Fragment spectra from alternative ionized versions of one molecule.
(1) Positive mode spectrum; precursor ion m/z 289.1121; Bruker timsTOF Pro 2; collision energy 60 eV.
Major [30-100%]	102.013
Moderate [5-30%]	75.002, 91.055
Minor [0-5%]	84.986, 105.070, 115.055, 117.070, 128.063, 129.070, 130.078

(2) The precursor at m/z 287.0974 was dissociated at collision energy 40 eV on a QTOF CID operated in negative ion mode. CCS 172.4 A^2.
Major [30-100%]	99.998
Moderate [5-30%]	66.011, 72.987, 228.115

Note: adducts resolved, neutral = 288.1048 from 289.1121 as [M+H]+; 288.1047 from 287.0974 as [M-H]-.
{"formula": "C14H16N4OS", "fragments": "from the [M+H]+ precursor, 117.070 C9H9+, 115.055 C9H7+, 102.013 C2H4N3S+, 91.055 C7H7+, 84.986 C2HN2S+", "smiles": "O=C(NCC1CCCc2ccccc21)Nc1nncs1"}
